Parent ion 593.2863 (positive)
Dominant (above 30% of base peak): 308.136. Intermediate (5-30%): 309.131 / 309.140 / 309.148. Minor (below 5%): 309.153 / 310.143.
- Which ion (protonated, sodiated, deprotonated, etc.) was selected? [2M+Na]+
- Theoretical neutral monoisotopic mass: 285.1477
- Composition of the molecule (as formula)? C16H19N3O2
- What's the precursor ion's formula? C32H38N6NaO4+
- Can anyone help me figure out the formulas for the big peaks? 308.136 C16H19N3NaO2+
- Instrument: Bruker timsTOF Pro 2
- Which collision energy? 20 eV
- Collision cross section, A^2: 236.2
